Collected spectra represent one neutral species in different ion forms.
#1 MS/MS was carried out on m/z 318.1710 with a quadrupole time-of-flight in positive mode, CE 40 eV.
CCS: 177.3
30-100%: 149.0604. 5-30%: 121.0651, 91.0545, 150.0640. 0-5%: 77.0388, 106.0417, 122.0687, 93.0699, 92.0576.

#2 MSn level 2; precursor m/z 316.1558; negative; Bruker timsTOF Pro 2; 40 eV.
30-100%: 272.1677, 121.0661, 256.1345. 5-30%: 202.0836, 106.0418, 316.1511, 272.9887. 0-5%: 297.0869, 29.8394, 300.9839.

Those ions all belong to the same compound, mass 317.1637 from 318.1710 as [M+H]+; 317.1631 from 316.1558 as [M-H]-.
formula	C18H23NO4
fragments	from the [M-H]- precursor, 272.1677 C17H22NO2-; 256.1345 C16H18NO2-; 121.0661 C8H9O-; 106.0418 C7H6O-
smiles	COc1cc(C(=O)N2CCC(C(=O)O)C3CCCC32)ccc1C
name	1-(3-methoxy-4-methylbenzoyl)-octahydro-1H-cyclopenta[b]pyridine-4-carboxylic acid
